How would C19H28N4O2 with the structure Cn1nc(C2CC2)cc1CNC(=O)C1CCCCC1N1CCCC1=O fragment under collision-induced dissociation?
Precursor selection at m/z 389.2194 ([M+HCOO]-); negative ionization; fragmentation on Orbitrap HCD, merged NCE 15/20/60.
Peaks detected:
**tall** 44.9977
**medium** 84.0449 343.2133
